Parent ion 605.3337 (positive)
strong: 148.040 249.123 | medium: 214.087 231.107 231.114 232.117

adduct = [2M+H]+
formula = C17H22N2O3
smiles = NC(=O)c1cccc(C(=O)N2CCCC(OCC3CC3)C2)c1
instrument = Bruker timsTOF Pro 2
collision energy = 60 eV
ccs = 240.7
